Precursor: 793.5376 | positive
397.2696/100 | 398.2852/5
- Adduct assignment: [2M+H]+
- Formula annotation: C22H32N6O
- Formula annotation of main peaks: 397.2696 C22H33N6O+
- Which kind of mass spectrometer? Bruker timsTOF Pro 2
- Energy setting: 20 eV
- Collision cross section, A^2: 286.3
